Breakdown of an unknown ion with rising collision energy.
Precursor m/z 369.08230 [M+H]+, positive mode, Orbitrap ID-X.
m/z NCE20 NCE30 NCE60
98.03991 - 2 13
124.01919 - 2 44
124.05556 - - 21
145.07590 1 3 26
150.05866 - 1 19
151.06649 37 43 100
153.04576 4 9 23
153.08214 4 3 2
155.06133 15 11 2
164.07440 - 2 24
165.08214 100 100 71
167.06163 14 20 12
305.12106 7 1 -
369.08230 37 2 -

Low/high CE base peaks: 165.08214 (C9H10FN2+) / 151.06649 (C8H8FN2+).
FORMULA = C15H14F2N4O3S
SMILES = CN1c2ccc(F)cc2N(CCNC(=O)c2ccncc2F)S1(=O)=O
